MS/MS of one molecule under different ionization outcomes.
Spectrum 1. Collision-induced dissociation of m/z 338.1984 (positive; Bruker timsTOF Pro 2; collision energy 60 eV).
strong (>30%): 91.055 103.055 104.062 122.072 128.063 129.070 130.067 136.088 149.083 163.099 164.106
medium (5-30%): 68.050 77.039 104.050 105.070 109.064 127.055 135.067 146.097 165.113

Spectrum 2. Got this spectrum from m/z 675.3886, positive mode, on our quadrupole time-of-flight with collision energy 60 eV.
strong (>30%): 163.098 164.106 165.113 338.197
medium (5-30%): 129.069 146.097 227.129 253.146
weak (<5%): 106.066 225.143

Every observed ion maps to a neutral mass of 337.1911 from 338.1984 as [M+H]+; 337.1907 from 675.3886 as [2M+H]+.
Formula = C19H23N5O
Fragments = from the [M+H]+ precursor, 163.099 C8H11N4+; 149.083 C7H9N4+; 136.088 C7H10N3+; 128.063 C10H8+; 91.055 C7H7+
Smiles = C1CC1c1nnc2n1CCN(C(C(=O)NC1CC1)c1ccccc1)C2
Name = N-cyclopropyl-2-{3-cyclopropyl-5H,6H,7H,8H-[1,2,4]triazolo[4,3-a]pyrazin-7-yl}-2-phenylacetamide
